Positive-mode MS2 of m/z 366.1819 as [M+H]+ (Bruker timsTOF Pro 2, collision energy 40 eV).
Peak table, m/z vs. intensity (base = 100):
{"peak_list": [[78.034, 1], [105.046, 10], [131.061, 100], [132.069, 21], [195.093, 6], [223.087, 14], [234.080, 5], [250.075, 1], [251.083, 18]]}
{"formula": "C21H23N3O3", "smiles": "n12ccccc1nc(COc1cccc(C(=O)N3CC(C)C(CO)C3)c1)c2"}
